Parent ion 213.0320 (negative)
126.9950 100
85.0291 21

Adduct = [M-H]-
Neutral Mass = 214.0397
Candidate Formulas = C8H13ClF2S (-0.8 ppm), C9H11O4P (-1.0 ppm), C8H7FN2O4 (+1.4 ppm), C10H11ClO3 (-1.8 ppm), C9H3FN6 (-4.9 ppm); 8 CHNOPSFCl formulas within 5 ppm
Formula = C10H11ClO3
Fragments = 126.9950 C6H4ClO-; 85.0291 C4H5O2-
Smiles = CC(C)(Oc1ccc(Cl)cc1)C(=O)O
Name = clofibric acid
Instrument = Orbitrap ID-X
Collision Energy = NCE 20
